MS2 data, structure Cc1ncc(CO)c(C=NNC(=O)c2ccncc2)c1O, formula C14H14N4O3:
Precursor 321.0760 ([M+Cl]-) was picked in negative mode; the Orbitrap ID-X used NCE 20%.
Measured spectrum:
BIG PEAKS (>30%) at m/z 285.0987.
MID-SIZE PEAKS (5-30%) at m/z 136.0518, 121.0408.
SMALL PEAKS (<5%) at m/z 163.0515.
